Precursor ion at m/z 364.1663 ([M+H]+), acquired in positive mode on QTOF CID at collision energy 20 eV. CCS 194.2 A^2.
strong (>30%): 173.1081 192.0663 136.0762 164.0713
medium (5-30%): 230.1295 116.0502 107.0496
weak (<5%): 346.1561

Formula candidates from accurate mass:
C14H27ClN5O2P (-0.2 ppm), C21H21N3O3 (+2.0 ppm), C16H27FNO5P (-5.7 ppm), C11H25N9OS2 (-9.2 ppm); 71 CHNOPSFCl formulas within 10 ppm
Proposed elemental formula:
C21H21N3O3
Proposed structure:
N#Cc1ccc(CN(C(=O)CNC(=O)Cc2ccc(O)cc2)C2CC2)cc1
